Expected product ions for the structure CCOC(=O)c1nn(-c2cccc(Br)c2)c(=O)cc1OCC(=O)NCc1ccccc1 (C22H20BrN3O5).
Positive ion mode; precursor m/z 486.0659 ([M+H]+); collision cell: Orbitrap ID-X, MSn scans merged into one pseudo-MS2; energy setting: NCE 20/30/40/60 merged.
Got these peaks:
s (over 30%): m/z 65.0385 91.0540 [C7H7+] 338.9974 [C13H12BrN2O4+]
m (5 to 30%): m/z 107.0488 264.9606 [C10H6BrN2O2+] 282.9714 [C10H8BrN2O3+] 310.9662 [C11H8BrN2O4+] 486.0651 [C22H21BrN3O5+]
w (up to 5%): m/z 51.0229 63.0228 148.0754 [C9H10NO+] 186.0422
